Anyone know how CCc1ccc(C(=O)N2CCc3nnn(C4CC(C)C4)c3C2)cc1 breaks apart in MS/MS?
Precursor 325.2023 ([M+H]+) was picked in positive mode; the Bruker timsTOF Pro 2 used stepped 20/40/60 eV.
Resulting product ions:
325.203:67 C19H25N4O+
257.140:49 C14H17N4O+
229.134:15
200.108:2
188.107:4 C12H14NO+
150.092:4 C9H12NO+
133.066:100 C9H9O+
105.070:19 C8H9+
103.055:8 C8H7+
80.051:7
79.055:12 C6H7+
77.039:7 C6H5+
CCS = 185.6
